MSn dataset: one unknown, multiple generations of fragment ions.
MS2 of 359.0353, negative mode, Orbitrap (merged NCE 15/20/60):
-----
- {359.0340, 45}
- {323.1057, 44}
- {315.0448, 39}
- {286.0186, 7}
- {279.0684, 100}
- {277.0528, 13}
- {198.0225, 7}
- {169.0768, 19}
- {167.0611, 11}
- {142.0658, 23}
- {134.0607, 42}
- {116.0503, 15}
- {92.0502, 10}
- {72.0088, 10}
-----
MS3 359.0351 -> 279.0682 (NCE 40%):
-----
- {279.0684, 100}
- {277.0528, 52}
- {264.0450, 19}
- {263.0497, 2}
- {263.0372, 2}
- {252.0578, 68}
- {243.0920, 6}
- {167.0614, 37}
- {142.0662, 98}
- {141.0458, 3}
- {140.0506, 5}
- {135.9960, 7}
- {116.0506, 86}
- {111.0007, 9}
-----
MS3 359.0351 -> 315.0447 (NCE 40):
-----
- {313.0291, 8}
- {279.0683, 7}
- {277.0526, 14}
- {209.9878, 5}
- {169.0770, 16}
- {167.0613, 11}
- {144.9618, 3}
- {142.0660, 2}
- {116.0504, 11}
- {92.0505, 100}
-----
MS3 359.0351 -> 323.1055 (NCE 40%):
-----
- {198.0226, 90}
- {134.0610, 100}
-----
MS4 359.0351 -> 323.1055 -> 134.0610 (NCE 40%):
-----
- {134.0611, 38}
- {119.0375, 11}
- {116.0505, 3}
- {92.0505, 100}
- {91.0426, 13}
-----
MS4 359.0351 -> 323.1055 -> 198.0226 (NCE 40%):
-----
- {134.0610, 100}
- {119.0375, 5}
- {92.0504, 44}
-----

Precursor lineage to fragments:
C18H13Cl2N2O2- -(CHClO2)-> C17H12ClN2-
C18H13Cl2N2O2- -(CO2)-> C17H13Cl2N2-
So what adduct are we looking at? [M-H]-. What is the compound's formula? C18H14Cl2N2O2. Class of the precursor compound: Alkaloids and derivatives / Harmala alkaloids. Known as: GNF-Pf-4188. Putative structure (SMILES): O=C(O)C1Cc2c([nH]c3ccccc23)C(c2ccc(Cl)cc2Cl)N1.
